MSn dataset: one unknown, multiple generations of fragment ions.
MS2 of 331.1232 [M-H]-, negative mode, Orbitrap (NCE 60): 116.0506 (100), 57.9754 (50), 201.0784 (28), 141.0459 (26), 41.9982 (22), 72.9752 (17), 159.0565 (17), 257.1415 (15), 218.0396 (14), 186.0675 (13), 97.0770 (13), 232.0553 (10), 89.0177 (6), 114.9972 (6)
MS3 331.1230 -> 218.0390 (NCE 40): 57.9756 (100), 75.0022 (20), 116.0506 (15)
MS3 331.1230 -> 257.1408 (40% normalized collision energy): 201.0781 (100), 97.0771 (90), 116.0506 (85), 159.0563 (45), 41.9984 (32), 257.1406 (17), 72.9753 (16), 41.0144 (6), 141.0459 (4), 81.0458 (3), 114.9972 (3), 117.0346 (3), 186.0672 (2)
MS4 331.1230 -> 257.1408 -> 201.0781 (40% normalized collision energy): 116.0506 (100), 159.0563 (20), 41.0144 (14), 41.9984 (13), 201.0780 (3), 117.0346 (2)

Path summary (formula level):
C16H19N4O2S- -(C6H11NO)-> C10H8N3OS-
Q: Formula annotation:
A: C16H20N4O2S
Q: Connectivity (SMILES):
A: c1(=O)nc(SCC(=O)NC(C)(C)C)[nH]c(N)c1-c1ccccc1
